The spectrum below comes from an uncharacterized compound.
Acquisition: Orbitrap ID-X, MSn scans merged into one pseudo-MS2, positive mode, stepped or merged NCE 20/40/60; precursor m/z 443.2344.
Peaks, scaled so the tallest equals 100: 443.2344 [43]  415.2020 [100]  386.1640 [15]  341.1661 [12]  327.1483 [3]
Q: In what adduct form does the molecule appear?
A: [M+H]+
Q: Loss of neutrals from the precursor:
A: C2H4 (ethylene) to 415.2020
Q: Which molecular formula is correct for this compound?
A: C28H30N2O3
Q: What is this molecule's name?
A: RHODAMINE 6G
Q: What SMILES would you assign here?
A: CCN=c1cc2oc3cc(NCC)c(C)cc3c(-c3ccccc3C(=O)OCC)c-2cc1C
